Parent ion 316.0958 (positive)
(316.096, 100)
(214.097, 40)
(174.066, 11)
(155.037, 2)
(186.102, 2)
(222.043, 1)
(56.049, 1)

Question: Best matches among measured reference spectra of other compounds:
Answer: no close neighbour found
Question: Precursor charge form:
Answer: [M+H]+
Question: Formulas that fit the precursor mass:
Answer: C15H14ClN5O (-0.5 ppm), C10H11F2N7O3 (-2.0 ppm), C12H14F5NO3 (-2.7 ppm), C18H12F3NO (+4.5 ppm); 28 CHNOPSFCl formulas within 5 ppm
Question: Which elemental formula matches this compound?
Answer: C15H14ClN5O
Question: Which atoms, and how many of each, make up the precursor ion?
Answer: C15H15ClN5O+
Question: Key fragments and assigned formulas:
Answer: 214.097 C12H12N3O+, 174.066 C9H8N3O+
Question: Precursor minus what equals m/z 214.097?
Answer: C3H3ClN2
Question: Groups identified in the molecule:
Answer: pyridine, pyrazole, pyrimidine, aryl chloride
Question: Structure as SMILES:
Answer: O=c1cc(N2CC(Cn3cc(Cl)cn3)C2)nc2ccccn12
Question: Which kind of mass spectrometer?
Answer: Orbitrap ID-X
Question: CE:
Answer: 20% (normalized)
